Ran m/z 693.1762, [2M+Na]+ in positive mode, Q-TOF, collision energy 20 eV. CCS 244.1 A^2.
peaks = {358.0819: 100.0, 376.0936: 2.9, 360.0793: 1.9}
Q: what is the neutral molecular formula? C17H18ClNO4. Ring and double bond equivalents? 9.
